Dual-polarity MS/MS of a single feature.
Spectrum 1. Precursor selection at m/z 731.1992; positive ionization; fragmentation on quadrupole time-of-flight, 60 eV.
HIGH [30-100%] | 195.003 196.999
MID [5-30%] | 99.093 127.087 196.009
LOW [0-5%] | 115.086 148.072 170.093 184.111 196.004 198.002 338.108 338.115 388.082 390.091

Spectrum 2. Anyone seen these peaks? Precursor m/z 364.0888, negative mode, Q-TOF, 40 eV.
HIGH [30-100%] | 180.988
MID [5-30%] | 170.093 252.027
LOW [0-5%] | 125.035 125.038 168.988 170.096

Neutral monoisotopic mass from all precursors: 365.0960 from 731.1992 as [2M+H]+, 365.0961 from 364.0888 as [M-H]-.
1. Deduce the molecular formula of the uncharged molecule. C17H20ClN3O2S
2. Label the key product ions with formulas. from the [M-H]- precursor, 252.027 C12H11ClNOS-, 180.988 C9H6ClS-, 170.093 C7H12N3O2-, 125.035 C5H5N2O2-
3. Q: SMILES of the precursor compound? Cc1c(CNC(=O)CN2CCN(C)C(=O)C2)sc2ccc(Cl)cc12
4. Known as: N-[(5-chloro-3-methyl-1-benzothiophen-2-yl)methyl]-2-(4-methyl-3-oxopiperazin-1-yl)acetamide
